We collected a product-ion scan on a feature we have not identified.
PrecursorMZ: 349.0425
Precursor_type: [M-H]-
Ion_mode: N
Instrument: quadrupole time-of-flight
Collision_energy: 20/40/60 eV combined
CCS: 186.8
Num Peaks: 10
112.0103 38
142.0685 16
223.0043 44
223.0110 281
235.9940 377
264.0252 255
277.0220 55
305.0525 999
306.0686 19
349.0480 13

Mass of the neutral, [M-H]- basis: 349.0425 + 1.0073 = 350.0498 Da
Accurate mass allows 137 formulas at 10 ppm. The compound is C16H15ClN2O3S (+1.7 ppm, 10 rings plus double bonds).
Key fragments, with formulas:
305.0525 C15H14ClN2OS-, loss of carbon dioxide (CO2)
277.0220 C13H10ClN2OS-, loss of C3H4O2
112.0103 C4H4N2S-, loss of C12H10ClO3
Fragment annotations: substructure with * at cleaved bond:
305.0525 *c1csc(CNC(=O)C2(c3cccc(Cl)c3)CCC2)n1
112.0103 *NCc1nc(*)cs1
We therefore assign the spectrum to O=C(O)c1csc(CNC(=O)C2(c3cccc(Cl)c3)CCC2)n1, a compound of formula C16H15ClN2O3S.
